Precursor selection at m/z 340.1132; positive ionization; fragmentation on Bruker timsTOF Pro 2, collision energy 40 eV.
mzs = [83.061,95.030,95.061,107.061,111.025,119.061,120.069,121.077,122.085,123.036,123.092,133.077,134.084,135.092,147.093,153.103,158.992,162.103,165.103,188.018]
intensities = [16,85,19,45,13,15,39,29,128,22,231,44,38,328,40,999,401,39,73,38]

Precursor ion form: [M+H]+
Neutral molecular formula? C15H18FN3O3S
Precursor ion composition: C15H19FN3O3S+
Product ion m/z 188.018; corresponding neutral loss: C8H12N2O
Structure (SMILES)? Cn1ccnc1C1OCCC1CNS(=O)(=O)c1ccccc1F
